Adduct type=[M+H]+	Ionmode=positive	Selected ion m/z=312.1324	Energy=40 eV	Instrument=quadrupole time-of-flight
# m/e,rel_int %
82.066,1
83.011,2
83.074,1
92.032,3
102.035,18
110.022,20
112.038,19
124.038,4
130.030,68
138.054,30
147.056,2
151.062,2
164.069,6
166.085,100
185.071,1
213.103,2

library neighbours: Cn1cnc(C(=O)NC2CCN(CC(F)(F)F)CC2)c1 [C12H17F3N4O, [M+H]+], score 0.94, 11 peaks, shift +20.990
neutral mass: 311.1245
formula: C15H16F3N3O
fragments: 166.085 C7H11F3N+, 138.054 C5H7F3N+, 130.030 C8H4NO+
name: 4-cyano-N-[1-(2,2,2-trifluoroethyl)piperidin-4-yl]benzamide
smiles: N#Cc1ccc(C(=O)NC2CCN(CC(F)(F)F)CC2)cc1
